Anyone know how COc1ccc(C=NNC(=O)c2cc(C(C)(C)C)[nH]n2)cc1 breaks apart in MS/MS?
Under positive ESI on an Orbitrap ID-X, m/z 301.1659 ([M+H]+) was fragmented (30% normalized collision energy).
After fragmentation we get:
Ion m/z	RelativeIntensity %
169.0970	100.0
151.0864	53.8
301.1659	19.9
134.0599	18.1
168.1130	3.8
150.1024	3.4
